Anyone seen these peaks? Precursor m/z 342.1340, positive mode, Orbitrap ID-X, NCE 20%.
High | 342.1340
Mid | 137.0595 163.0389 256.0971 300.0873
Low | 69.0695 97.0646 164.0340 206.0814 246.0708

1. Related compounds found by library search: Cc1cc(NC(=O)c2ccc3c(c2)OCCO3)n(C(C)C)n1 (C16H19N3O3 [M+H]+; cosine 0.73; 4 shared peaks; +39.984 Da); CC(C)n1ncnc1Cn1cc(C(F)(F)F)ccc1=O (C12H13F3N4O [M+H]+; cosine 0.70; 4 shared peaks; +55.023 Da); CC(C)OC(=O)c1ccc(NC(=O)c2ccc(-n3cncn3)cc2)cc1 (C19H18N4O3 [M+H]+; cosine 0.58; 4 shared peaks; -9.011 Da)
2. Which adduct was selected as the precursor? [M+H]+
3. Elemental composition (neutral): C19H19NO5
4. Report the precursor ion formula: C19H20NO5+
5. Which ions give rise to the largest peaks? 300.0873 C16H14NO5+; 256.0971 C15H14NO3+; 164.0340 C8H6NO3+; 163.0389 C9H7O3+; 137.0595 C8H9O2+
6. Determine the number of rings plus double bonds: 11
7. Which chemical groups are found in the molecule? ester; amide; benzene ring
8. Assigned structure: CC(C)OC(=O)c1ccc(NC(=O)c2ccc3c(c2)OCCO3)cc1
